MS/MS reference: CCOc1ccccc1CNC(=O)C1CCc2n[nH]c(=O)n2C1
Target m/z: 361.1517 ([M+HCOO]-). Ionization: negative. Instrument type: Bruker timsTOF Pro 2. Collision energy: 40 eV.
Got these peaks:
over 30%: [138.067 [C6H8N3O-]	181.073 [C7H9N4O2-]]
5 to 30%: [110.034	110.040	181.131	209.107]
up to 5%: [164.048 [C7H6N3O2-]	181.040]
